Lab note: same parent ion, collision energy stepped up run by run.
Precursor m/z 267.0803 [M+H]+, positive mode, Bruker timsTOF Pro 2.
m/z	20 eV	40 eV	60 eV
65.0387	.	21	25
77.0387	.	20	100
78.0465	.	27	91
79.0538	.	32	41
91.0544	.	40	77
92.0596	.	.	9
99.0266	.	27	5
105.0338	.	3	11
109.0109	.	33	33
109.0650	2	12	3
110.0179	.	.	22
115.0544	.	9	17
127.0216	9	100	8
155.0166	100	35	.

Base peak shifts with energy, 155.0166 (C7H7O2S+) first, then 77.0387 (C6H5+) at the top of the ramp.
- Write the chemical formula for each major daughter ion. 155.0166 C7H7O2S+; 127.0216 C6H7OS+; 115.0544 C9H7+; 110.0179 C6H6S+; 109.0650 C7H9O+; 109.0109 C6H5S+; 105.0338 C7H5O+; 91.0544 C7H7+
- Formula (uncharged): C12H14N2O3S
- Which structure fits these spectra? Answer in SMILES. CCOc1ccc(C)cc1S(=O)(=O)n1ccnc1
- Title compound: 1-(2-ethoxy-5-methylbenzenesulfonyl)-1H-imidazole
